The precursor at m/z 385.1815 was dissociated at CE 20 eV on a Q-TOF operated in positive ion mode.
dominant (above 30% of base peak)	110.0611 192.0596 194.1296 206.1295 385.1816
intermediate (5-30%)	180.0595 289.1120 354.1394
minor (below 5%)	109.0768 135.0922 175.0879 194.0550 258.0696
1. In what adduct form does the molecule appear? [M+H]+
2. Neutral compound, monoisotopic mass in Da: 384.1732
3. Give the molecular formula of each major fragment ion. 354.1394 C18H20N5OS+; 206.1295 C11H16N3O+; 194.1296 C10H16N3O+; 192.0596 C9H10N3S+; 110.0611 C6H8NO+
4. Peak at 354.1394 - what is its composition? C18H20N5OS+
5. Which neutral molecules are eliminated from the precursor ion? CH5N (methylamine) to 354.1394
6. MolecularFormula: C19H24N6OS
7. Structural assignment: c12ccsc1nc(CC)nc2NCC1CC(=O)N(C)C1c1cnn(C)c1C
